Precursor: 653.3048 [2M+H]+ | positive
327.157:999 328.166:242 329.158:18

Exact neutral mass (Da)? 326.1491. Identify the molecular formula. C16H18N6O2. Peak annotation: 327.157 C16H19N6O2+. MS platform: Bruker timsTOF Pro 2. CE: 20 eV. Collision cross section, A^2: 233.2.
